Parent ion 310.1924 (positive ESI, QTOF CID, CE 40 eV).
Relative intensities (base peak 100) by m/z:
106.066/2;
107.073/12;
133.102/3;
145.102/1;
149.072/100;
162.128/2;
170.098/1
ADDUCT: [M+H]+
NEUTRAL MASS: 309.1841
PRECURSOR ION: C19H24N3O+
FRAGMENTS: 149.072 C8H9N2O+, 133.102 C10H13+, 107.073 C7H9N+
FORMULA: C19H23N3O
RDBE: 10
GROUPS: urea; benzene ring; pyridine
SMILES: Cc1cc(C)c2c(c1)CCN(C(=O)NCc1ccc(C)nc1)C2
